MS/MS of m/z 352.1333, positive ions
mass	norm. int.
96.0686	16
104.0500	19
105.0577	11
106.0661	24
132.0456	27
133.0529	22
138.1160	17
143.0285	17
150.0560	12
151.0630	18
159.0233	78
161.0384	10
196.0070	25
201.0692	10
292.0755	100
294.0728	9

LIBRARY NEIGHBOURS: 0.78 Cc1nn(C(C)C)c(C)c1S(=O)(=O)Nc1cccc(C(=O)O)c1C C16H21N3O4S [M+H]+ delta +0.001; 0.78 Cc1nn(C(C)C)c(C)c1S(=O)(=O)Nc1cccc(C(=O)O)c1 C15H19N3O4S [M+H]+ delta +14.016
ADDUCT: [M+H]+
NEUTRAL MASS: 351.1253
CANDIDATE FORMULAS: C11H24F2NO7P (+0.5 ppm), C16H21N3O4S (+2.1 ppm), C10H22N7O3PS (+5.1 ppm), C14H24ClFN3O2P (-5.3 ppm), C16H24ClF2NOS (+7.1 ppm); 75 CHNOPSFCl formulas within 10 ppm
FORMULA: C16H21N3O4S
SMILES: Cc1ccc(NS(=O)(=O)c2c(C)nn(C(C)C)c2C)cc1C(=O)O
INSTRUMENT: Bruker timsTOF Pro 2
COLLISION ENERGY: 40 eV
CCS: 176.5
